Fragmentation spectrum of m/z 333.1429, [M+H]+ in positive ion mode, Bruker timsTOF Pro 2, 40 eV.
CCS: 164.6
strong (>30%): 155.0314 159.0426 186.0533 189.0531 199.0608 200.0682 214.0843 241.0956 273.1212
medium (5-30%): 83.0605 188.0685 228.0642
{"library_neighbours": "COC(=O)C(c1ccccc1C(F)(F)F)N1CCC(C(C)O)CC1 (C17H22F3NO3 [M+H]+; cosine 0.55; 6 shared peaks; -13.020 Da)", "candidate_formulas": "C11H25ClN2O7 (+1.8 ppm), C15H19F3N2O3 (+2.5 ppm), C13H21F5N2S (+3.2 ppm), C9H20F3N6O2P (+5.7 ppm), C18H18F2N2O2 (+6.0 ppm); 63 CHNOPSFCl formulas within 10 ppm", "formula": "C15H19F3N2O3", "groups": "amide; methoxy; benzene ring; piperazine; trifluoromethyl", "smiles": "COC(C(=O)N1CCN(OC)CC1)c1ccccc1C(F)(F)F"}
